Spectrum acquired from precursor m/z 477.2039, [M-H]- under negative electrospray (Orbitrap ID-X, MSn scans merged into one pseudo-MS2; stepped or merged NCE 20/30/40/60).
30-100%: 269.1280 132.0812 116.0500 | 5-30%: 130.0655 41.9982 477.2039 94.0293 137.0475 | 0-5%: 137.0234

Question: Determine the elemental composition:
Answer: C27H30N2O6
Question: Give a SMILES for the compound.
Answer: COc1ccc(CCNC(=O)COc2coc(CN3c4ccccc4CC3C)cc2=O)cc1OC
